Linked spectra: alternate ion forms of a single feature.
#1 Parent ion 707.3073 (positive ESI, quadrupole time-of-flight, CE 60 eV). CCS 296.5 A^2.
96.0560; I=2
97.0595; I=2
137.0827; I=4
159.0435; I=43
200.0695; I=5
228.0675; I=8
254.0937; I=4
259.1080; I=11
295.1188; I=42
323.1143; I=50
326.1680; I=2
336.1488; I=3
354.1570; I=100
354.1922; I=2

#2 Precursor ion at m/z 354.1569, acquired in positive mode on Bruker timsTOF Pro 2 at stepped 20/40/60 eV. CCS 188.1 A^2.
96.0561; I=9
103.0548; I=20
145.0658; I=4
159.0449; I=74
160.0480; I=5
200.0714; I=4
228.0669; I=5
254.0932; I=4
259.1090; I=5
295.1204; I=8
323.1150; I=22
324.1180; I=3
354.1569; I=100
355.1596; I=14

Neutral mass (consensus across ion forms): 353.1500 from 707.3073 as [2M+H]+; 353.1496 from 354.1569 as [M+H]+
1. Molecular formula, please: C18H19N5O3
2. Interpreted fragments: from the [M+H]+ precursor, 323.1150 C17H15N4O3+; 295.1204 C16H15N4O2+; 159.0449 C10H7O2+; 103.0548 C8H7+; 96.0561 C4H6N3+
3. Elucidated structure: CNC(=O)C1Cn2c(C)nnc2CN1C(=O)c1cc2cc(C)ccc2o1
